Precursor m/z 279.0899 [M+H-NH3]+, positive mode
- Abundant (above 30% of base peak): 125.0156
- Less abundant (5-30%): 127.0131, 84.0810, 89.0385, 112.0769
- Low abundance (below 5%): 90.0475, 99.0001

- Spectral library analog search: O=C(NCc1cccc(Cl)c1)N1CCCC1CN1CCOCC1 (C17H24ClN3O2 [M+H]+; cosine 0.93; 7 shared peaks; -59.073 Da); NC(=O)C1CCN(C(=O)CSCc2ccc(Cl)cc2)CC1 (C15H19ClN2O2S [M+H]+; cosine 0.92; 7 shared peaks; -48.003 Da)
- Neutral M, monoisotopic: 295.1088
- Composition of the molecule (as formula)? C14H18ClN3O2
- Is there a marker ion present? 125.0156 = chlorobenzyl; 84.0810 = tetrahydropyridinium (piperidine type)
- How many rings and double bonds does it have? 7
- Detected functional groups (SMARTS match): amide, urea, benzene ring, piperidine, aryl chloride
- Translate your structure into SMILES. NC(=O)N1CCCC(C(=O)NCc2ccccc2Cl)C1
- Instrument: Bruker timsTOF Pro 2
- Collision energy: 40 eV
- CCS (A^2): 155.9
